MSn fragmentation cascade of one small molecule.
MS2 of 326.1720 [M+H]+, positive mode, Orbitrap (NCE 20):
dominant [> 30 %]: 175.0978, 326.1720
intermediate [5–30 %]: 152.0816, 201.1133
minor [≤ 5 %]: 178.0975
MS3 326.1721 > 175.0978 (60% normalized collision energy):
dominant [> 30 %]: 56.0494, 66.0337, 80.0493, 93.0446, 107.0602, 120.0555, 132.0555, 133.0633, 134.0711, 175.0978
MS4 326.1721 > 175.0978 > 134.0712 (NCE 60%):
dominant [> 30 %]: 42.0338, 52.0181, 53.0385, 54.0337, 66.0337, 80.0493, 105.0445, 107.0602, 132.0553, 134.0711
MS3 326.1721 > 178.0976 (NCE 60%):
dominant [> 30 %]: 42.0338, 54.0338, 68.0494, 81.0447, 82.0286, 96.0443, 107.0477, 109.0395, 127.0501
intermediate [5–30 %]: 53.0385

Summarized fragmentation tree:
C16H20N7O+ -(C7H9N3O)-> C9H11N4+ -(C2H3N)-> C7H8N3+
C16H20N7O+ -(C7H8N4)-> C9H12N3O+
- Neutral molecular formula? C16H19N7O
- Can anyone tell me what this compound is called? 4-methoxy-2-(4-{2-methylpyrazolo[1,5-a]pyrazin-4-yl}piperazin-1-yl)pyrimidine
- Structure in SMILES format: COc1ccnc(N2CCN(c3nccn4nc(C)cc34)CC2)n1
